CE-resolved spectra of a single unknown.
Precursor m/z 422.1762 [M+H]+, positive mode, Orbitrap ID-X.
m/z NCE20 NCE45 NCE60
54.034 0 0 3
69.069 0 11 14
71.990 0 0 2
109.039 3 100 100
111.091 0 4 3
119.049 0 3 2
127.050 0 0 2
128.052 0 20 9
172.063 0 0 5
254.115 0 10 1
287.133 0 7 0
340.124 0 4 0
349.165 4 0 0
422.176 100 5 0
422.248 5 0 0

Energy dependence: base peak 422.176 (C21H24N7OS+) at low CE -> 109.039 (C5H5N2O+) at high CE.
1. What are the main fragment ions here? 109.039 C5H5N2O+, 69.069 C5H9+
2. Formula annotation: C21H23N7OS
3. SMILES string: Cc1cccc(-c2nc3sc(N4CCCCC4)nn3c2NC(=O)c2ccnn2C)c1
